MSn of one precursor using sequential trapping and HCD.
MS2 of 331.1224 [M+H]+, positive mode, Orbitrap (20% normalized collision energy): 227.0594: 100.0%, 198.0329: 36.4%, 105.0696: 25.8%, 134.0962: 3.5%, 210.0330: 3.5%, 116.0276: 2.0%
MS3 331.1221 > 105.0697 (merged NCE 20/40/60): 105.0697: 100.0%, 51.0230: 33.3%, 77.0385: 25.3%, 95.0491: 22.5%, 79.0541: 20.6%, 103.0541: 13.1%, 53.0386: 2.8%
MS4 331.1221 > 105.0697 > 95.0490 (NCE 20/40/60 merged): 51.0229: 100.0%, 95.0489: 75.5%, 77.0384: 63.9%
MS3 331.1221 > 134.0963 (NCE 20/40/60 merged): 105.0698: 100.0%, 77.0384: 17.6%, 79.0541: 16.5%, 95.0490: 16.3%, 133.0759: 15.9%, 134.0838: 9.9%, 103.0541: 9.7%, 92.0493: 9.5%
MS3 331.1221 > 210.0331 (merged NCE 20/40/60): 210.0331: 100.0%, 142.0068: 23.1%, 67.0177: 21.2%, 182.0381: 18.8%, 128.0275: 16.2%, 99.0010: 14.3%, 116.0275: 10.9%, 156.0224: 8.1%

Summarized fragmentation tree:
C16H19N4O2S+ -(C8H10N4O2S)-> C8H9+
C16H19N4O2S+ -(C7H7N3O2S)-> C9H12N+
C16H19N4O2S+ -(C8H11N)-> C8H8N3O2S+
What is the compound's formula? C16H18N4O2S
SMILES: Cc1nnc(NC(=O)C2CC(=O)N(C(C)c3ccccc3)C2)s1
